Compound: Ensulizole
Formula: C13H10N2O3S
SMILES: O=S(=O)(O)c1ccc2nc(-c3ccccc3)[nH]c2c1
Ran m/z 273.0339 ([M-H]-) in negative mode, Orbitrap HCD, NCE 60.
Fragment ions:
# high (>30%)
193.077
# mid (5-30%)
79.957
